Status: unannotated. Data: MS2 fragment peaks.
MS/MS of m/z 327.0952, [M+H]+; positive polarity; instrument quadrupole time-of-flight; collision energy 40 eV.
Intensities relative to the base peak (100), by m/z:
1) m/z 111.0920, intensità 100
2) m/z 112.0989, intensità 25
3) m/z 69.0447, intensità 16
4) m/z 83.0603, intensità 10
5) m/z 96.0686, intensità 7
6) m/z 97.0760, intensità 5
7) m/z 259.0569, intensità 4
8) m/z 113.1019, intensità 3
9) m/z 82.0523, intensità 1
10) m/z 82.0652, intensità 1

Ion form [M+H]+; neutral M computed as 327.0952 - 1.0073 = 326.0879.
82 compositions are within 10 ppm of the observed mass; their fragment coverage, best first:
C10H19N2O8P +0.1 ppm, 99%
C21H14N2S +0.5 ppm, 99%
C12H18Cl2F2N4 +0.8 ppm, 99%
C13H15F5N2S +1.0 ppm, 99%
C13H18N4O2S2 +2.5 ppm, 99%
The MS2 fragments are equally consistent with C13H18N4O2S2 and with C21H14N2S; C13H18N4O2S2 is the formula (+2.5 ppm, RDBE 7).
Fragments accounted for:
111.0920 C6H11N2+, loss of C7H8N2O2S2
97.0760 C5H9N2+, loss of C8H10N2O2S2
96.0686 C5H8N2+, loss of C8H11N2O2S2
83.0603 C4H7N2+, loss of C9H12N2O2S2
69.0447 C3H5N2+, loss of C10H14N2O2S2
Fragment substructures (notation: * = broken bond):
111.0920 *C1CN(*)CCN1CC
97.0760 *CC(*)c1ncc[nH]1
96.0686 *CC(*)c1ncc[nH]1
83.0603 *C(*)c1ncc[nH]1
Record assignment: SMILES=CCN1CCN(S(=O)(=O)c2cccs2)CC1c1ncc[nH]1; formula=C13H18N4O2S2
